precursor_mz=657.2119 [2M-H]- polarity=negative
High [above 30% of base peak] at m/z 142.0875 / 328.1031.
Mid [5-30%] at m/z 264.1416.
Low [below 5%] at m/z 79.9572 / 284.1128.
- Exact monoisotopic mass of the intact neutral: 329.1097
- Proposed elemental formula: C15H20FNO4S
- What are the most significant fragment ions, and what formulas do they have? 284.1128 C14H19FNO2S-; 142.0875 C7H12NO2-; 79.9572 O3S-
- Structure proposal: Cc1ccc(CS(=O)(=O)N2CCCC(CC(=O)O)C2)cc1F
- Which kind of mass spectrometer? Bruker timsTOF Pro 2
- Which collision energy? 60 eV
- Collision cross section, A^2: 242.8
